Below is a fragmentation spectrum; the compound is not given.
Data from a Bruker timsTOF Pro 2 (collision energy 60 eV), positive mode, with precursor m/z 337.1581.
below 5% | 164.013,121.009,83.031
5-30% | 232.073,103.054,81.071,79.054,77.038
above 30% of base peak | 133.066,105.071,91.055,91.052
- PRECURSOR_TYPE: [M+H]+
- Determine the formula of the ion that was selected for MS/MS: C17H25N2O3S+
- Propose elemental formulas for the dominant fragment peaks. 133.066 C9H9O+; 105.071 C8H9+; 91.055 C7H7+
- Proposed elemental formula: C17H24N2O3S
- Functional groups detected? amide; sulfonamide; benzene ring; piperidine
- SMILES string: Cc1ccc(C(=O)NC2CCN(S(=O)(=O)C3CC3)CC2)cc1C
- Identity: N-[1-(cyclopropanesulfonyl)piperidin-4-yl]-3,4-dimethylbenzamide
